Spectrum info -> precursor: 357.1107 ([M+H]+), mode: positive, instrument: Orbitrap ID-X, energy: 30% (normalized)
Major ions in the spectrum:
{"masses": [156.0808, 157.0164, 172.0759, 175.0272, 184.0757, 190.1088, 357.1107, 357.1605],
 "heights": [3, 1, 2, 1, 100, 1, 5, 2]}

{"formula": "C18H17ClN4O2", "smiles": "CCn1cc(Cl)c(C(=O)NCc2cccnc2Oc2ccccc2)n1", "name": "4-CHLORO-1-ETHYL-N-[(2-PHENOXYPYRIDIN-3-YL)METHYL]-1H-PYRAZOLE-3-CARBOXAMIDE"}
